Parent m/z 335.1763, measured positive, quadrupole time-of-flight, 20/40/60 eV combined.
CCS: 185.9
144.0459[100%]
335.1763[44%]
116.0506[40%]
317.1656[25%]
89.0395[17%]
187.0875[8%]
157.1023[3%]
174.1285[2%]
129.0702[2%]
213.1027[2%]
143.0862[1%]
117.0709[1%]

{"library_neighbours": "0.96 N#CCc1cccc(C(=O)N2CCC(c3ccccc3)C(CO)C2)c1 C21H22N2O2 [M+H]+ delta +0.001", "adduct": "[M+H]+", "formula": "C21H22N2O2", "precursor_ion": "C21H23N2O2+", "fragments": "317.1656 C21H21N2O+; 187.0875 C11H11N2O+; 144.0459 C9H6NO+; 116.0506 C8H6N+; 89.0395 C7H5+", "neutral_losses": "H2O (water) to 317.1656", "groups": "amide; alcohol; nitrile; benzene ring; piperidine", "smiles": "Cc1ccc(C(=O)N2CCC(c3ccccc3)C(CO)C2)cc1C#N"}
